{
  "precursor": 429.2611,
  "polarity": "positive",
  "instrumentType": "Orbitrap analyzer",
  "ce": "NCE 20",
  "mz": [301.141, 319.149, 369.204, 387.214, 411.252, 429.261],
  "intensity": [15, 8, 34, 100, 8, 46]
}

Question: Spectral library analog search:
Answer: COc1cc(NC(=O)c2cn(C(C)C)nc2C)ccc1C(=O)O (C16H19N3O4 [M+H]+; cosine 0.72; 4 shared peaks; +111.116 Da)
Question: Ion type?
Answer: [M+H]+
Question: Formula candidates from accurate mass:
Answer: C22H32N6O3 (+0.5 ppm), C16H38Cl2N8O (-1.7 ppm), C27H37FOS (-2.5 ppm), C17H41ClN6S2 (+3.6 ppm); 39 CHNOPSFCl formulas within 5 ppm
Question: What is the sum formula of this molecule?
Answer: C22H32N6O3
Question: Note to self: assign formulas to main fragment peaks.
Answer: 411.252 C22H31N6O2+, 387.214 C19H27N6O3+, 369.204 C19H25N6O2+, 301.141 C14H17N6O2+
Question: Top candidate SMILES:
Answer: CCc1cc(CC)n(-c2nc3c(c(=O)n(CC(=O)C(C)(C)C)c(=O)n3C)n2C(C)C)n1
